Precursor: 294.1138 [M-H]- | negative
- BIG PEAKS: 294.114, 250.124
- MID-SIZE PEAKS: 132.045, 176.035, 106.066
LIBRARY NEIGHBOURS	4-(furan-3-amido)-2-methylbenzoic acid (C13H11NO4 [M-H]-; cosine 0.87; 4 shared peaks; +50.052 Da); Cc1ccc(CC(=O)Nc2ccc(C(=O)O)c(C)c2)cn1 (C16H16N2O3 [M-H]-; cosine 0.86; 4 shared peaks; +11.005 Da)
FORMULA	C18H17NO3
FRAGMENTS	250.124 C17H16NO-, 176.035 C9H6NO3-, 132.045 C8H6NO-, 106.066 C7H8N-
SMILES	Cc1cc(NC(=O)C2(c3ccccc3)CC2)ccc1C(=O)O
NAME	2-methyl-4-(1-phenylcyclopropaneamido)benzoic acid
INSTRUMENT	Bruker timsTOF Pro 2
COLLISION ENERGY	20/40/60 eV combined
CCS	177.6
